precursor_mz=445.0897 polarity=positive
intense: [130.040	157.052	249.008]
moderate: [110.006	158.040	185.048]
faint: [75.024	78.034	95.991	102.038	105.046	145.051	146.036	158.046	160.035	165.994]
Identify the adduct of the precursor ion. [M+H]+
Theoretical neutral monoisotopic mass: 444.0828
Candidate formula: C16H15F3N6O4S
Any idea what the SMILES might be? c12ccc(C(=O)N(C)C3CCN(CC(F)(F)F)C3=O)cc1S(=O)(=O)Nc1ncnn1-2
MS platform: Bruker timsTOF Pro 2
CE: 60 eV
CCS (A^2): 213.1
